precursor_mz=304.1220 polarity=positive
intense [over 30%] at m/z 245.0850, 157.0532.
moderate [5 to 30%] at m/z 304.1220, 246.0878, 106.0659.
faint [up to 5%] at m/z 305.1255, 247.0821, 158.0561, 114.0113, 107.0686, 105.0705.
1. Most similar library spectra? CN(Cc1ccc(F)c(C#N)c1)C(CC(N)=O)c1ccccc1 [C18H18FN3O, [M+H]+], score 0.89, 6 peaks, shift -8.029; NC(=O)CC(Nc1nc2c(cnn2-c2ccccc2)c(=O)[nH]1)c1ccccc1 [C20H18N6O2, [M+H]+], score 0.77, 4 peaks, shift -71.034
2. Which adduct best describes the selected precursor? [M+H]+
3. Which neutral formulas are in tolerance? C12H19FN3O3P (-0.3 ppm), C14H17N5OS (-2.2 ppm), C16H18ClN3O (+2.9 ppm); 35 CHNOPSFCl formulas within 10 ppm
4. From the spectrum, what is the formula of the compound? C16H18ClN3O
5. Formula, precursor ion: C16H19ClN3O+
6. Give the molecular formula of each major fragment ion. 245.0850 C14H14ClN2+; 157.0532 C7H10ClN2+; 106.0659 C7H8N+; 105.0705 C8H9+
7. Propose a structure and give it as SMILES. CN(Cc1ncccc1Cl)C(CC(N)=O)c1ccccc1
8. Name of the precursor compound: 3-{[(3-chloropyridin-2-yl)methyl](methyl)amino}-3-phenylpropanamide
9. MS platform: Bruker timsTOF Pro 2
10. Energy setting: 20 eV
11. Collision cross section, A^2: 167.5
